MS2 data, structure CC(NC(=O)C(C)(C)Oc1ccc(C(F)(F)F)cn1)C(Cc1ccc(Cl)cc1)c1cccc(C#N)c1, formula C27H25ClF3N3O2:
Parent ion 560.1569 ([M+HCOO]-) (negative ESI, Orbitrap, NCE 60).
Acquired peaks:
[102.0346, 10] (C7H4N-); [142.0108, 3] (C6H2F2NO-); [162.0171, 100] (C6H3F3NO-)
